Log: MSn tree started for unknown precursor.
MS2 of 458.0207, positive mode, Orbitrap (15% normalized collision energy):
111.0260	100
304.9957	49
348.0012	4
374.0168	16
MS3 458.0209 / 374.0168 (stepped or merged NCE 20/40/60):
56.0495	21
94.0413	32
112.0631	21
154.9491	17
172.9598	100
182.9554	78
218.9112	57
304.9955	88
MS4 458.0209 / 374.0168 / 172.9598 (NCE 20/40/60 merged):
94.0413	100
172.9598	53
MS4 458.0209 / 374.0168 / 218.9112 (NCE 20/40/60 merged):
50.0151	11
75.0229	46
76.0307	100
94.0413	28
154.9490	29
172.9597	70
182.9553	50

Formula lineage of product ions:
C17H21BrN3O3S2+, minus C4H4S gives C13H17BrN3O3S+, minus C7H13N3O gives C6H4BrO2S+
Q: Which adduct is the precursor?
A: [M+H]+
Q: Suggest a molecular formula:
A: C17H20BrN3O3S2
Q: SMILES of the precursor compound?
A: CC(NC(=O)N1CCN(S(=O)(=O)c2cccc(Br)c2)CC1)c1cccs1
